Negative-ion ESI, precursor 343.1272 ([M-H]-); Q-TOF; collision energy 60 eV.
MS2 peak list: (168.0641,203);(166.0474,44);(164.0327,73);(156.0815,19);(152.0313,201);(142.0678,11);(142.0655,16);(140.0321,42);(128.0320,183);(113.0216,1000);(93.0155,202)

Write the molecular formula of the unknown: C19H18F2N2O2. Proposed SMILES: CC(NC(=O)C1CCN(c2ccc(F)c(F)c2)C1=O)c1ccccc1. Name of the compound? 1-(3,4-difluorophenyl)-2-oxo-N-(1-phenylethyl)pyrrolidine-3-carboxamide.
